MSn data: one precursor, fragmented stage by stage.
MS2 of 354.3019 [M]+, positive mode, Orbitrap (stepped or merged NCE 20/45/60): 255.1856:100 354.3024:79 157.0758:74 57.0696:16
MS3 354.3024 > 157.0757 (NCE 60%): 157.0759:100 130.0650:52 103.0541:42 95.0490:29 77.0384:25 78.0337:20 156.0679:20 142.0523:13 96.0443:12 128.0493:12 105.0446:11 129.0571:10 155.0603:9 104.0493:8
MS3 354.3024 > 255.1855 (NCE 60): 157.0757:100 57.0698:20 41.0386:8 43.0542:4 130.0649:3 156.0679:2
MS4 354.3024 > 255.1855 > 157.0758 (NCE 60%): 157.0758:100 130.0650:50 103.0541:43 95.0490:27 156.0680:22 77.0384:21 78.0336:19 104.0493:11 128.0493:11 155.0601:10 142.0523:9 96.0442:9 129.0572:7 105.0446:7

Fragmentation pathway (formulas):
C24H38N2+ -(C14H29)-> C10H9N2+
C24H38N2+ -(C7H15)-> C17H23N2+ -(C7H14)-> C10H9N2+
{"formula": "C24H38N2+", "smiles": "CCCCCCC[n+]1ccc(-c2cc[n+](CCCCCCC)cc2)cc1", "name": "1,1'-diheptyl-4,4'-bipyridinium"}
